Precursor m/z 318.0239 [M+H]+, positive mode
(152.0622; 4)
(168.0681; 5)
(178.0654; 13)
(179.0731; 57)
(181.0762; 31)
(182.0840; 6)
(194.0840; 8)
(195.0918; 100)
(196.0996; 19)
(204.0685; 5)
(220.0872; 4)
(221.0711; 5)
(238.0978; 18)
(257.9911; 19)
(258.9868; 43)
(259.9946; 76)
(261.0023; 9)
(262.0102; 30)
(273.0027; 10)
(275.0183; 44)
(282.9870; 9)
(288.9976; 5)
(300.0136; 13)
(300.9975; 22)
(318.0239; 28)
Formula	C14H12BrN3O
Fragments	275.0183 C13H12BrN2+; 259.9946 C12H9BrN2+; 258.9868 C12H8BrN2+; 195.0918 C13H11N2+; 179.0731 C13H9N+
Smiles	c12ccc(-c3cc(Br)cnc3N)cc1CCNC2=O
Instrument	Orbitrap ID-X
Collision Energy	NCE 60%
